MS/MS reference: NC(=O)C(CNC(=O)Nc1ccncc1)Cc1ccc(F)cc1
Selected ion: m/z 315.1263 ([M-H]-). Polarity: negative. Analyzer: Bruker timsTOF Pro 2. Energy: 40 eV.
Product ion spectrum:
(93.0462) 999, (136.0493) 32, (149.0388) 69, (166.0653) 71, (221.0726) 80, (236.0991) 34
